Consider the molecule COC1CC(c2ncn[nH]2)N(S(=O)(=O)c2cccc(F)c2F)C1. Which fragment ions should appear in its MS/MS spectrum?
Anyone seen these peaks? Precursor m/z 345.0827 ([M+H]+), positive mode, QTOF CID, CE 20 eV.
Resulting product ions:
| m/z | rel. int. |
|---|---|
| 96.056 | 5 |
| 120.056 | 6 |
| 136.075 | 13 |
| 193.014 | 12 |
| 250.035 | 8 |
| 276.050 | 16 |
| 313.057 | 26 |
| 345.083 | 100 |
Ion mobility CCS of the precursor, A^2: 169.4
